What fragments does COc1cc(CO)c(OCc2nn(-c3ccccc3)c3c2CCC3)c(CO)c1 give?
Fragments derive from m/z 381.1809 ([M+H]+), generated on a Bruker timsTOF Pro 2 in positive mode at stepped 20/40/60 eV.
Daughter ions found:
m/z:117.058; abundance:3
m/z:156.081; abundance:7
m/z:157.089; abundance:3
m/z:170.096; abundance:3
m/z:197.109; abundance:100; ann:C13H13N2+
m/z:215.119; abundance:4; ann:C13H15N2O+
m/z:345.161; abundance:3; ann:C22H21N2O2+
m/z:363.171; abundance:8; ann:C22H23N2O3+
CCS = 193.2
